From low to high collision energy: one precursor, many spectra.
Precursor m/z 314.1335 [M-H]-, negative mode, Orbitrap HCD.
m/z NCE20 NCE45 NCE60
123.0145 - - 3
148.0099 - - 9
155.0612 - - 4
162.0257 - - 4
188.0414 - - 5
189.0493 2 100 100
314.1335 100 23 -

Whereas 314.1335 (C17H20N3OS-) is the most intense fragment under gentle conditions, 189.0493 (C10H9N2S-) prevails under harsh ones.
Fragmentation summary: 189.0493 C10H9N2S-
Formula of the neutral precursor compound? C17H21N3OS
Structure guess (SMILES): O=C(CCC1CCNC1)Nc1ccc2nc(C3CC3)sc2c1
